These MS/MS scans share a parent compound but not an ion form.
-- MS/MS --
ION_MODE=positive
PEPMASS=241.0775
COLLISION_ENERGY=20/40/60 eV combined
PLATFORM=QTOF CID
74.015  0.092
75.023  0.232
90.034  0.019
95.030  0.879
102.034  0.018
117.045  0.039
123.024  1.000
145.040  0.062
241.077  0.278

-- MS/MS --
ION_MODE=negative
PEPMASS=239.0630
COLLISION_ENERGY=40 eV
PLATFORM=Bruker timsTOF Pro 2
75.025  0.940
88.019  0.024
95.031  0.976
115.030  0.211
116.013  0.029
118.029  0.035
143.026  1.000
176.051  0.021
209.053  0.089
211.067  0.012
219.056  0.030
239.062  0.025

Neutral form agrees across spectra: 240.0702 from 241.0775 as [M+H]+; 240.0703 from 239.0630 as [M-H]-.
What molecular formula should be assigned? C14H9FN2O. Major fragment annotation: from the [M-H]- precursor, 219.056 C14H7N2O-, 143.026 C8H3N2O-, 118.029 C7H4NO-, 115.030 C7H3N2-, 95.031 C6H4F-. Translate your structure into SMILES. N#Cc1cccc(NC(=O)c2cccc(F)c2)c1. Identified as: N-(3-cyanophenyl)-3-fluorobenzamide.
